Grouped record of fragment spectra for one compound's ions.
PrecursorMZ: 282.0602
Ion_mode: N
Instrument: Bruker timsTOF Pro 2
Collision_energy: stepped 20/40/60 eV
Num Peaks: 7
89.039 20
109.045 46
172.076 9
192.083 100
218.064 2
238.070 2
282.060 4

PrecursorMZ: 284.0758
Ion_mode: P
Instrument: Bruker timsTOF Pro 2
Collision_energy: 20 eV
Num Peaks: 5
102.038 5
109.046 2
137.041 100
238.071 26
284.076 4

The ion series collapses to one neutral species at 283.0675 from 282.0602 as [M-H]-, 283.0685 from 284.0758 as [M+H]+.
{"formula": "C13H14FNO3S", "fragments": "from the [M-H]- precursor, 192.083 C11H11FNO-; 172.076 C11H10NO-; 109.045 C7H6F-; 89.039 C7H5-", "smiles": "Cc1ccc(F)c(C(=O)NC2(C(=O)O)CCSC2)c1"}
